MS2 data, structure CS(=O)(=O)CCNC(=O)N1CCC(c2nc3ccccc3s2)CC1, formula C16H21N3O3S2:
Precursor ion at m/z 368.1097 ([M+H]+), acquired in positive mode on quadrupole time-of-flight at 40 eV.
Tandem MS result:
173.0301 (3), 174.0380 (5), 175.0453 (4), 186.0378 (2), 187.0456 (7), 188.0531 (2), 200.0537 (4), 202.0694 (76), 219.0958 (3), 245.0753 (100)
